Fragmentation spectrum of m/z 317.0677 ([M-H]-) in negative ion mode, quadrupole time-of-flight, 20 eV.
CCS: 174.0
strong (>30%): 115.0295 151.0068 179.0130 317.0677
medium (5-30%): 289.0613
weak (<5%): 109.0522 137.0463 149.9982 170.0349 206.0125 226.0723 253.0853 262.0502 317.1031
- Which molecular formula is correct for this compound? C12H11ClN8O
- double_bond_equivalents: 11
- Top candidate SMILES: Cn1cnnc1CNC(=O)c1ccc(-n2cnnn2)cc1Cl
